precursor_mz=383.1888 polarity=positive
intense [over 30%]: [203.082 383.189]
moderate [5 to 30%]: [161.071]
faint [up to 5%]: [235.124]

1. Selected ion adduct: [M+H]+
2. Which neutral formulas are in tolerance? C9H26F3N8O3P (-0.6 ppm), C21H23FN4O2 (+2.7 ppm), C16H26N6O3S (+7.4 ppm); 75 CHNOPSFCl formulas within 10 ppm
3. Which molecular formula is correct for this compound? C21H23FN4O2
4. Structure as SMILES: Cn1c(=O)n(CCC(=O)N2CCNCC2c2cccc(F)c2)c2ccccc21
5. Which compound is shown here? 1-{3-[2-(3-fluorophenyl)piperazin-1-yl]-3-oxopropyl}-3-methyl-2,3-dihydro-1H-1,3-benzodiazol-2-one
6. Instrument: Bruker timsTOF Pro 2
7. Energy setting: 20 eV
8. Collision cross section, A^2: 189.9
